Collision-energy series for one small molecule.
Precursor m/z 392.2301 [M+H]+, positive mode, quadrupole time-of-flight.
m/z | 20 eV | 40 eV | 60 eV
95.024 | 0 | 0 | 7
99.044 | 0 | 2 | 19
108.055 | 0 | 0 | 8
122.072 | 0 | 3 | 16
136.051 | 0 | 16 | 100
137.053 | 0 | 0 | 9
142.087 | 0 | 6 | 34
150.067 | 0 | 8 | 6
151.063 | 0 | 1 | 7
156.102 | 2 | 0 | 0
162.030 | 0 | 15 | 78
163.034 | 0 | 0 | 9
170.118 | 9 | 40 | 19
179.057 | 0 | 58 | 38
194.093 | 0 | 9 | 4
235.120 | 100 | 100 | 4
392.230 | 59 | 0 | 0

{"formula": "C19H29N5O4", "smiles": "CCCCn1c(=O)[nH]c(=O)c2c1nc(CN1CCC(C(=O)OCC)CC1)n2C"}
